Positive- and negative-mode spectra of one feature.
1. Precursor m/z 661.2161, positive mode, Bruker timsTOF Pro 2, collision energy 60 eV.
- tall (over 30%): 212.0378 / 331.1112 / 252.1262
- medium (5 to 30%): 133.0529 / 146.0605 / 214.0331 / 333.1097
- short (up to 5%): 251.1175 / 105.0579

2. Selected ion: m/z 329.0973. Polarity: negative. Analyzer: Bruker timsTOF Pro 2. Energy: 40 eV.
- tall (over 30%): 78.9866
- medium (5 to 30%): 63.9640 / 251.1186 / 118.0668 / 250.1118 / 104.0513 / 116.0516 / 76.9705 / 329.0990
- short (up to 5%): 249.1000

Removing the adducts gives 330.1044 from 661.2161 as [2M+H]+; 330.1046 from 329.0973 as [M-H]-.
Predicted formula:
C17H18N2O3S
Determine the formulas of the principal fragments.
from the [M-H]- precursor, 251.1186 C16H15N2O-; 250.1118 C16H14N2O-; 118.0668 C8H8N-; 78.9866 CH3O2S-; 63.9640 O2S-
Putative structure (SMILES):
c1cc(C(=O)N2CCc3ccccc32)cc(NS(C)(=O)=O)c1C
Name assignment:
N-[5-(2,3-dihydro-1H-indole-1-carbonyl)-2-methylphenyl]methanesulfonamide
